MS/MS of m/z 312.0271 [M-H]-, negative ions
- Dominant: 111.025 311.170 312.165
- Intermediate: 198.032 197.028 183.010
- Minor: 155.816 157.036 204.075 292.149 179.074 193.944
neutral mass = 313.0340
candidate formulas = C14H13ClFNO2S (+1.3 ppm), C13H16NO2PS2 (-5.2 ppm), C15H5F6N (+5.6 ppm), C8H16N3O4PS2 (+7.6 ppm); 75 CHNOPSFCl formulas within 10 ppm
formula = C14H13ClFNO2S
smiles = CC(COc1cccc(F)c1)NC(=O)c1ccc(Cl)s1
name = 5-chloro-N-[1-(3-fluorophenoxy)propan-2-yl]thiophene-2-carboxamide
instrument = Bruker timsTOF Pro 2
collision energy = stepped 20/40/60 eV
ccs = 182.5
